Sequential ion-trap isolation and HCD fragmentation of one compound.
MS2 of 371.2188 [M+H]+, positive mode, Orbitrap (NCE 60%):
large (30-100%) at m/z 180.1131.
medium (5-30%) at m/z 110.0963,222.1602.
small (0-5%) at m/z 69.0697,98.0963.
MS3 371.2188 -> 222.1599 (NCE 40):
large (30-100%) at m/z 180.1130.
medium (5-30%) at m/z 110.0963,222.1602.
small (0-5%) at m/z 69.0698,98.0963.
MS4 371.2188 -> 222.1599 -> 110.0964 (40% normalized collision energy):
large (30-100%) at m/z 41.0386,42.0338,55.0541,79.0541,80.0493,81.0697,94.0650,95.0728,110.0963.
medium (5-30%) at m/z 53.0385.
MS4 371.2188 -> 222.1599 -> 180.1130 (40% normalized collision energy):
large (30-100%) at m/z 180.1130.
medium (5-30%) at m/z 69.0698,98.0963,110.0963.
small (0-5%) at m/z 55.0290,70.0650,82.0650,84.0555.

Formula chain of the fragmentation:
C19H27N6O2+ -(C7H7N3O)-> C12H20N3O+ -(C5H8N2O)-> C7H12N+
C19H27N6O2+ -(C7H7N3O)-> C12H20N3O+ -(C3H6)-> C9H14N3O+
1. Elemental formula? C19H26N6O2
2. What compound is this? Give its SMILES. Cc1cn2nc(OCC3CCN(Cc4nc(C(C)C)no4)CC3)ccc2n1
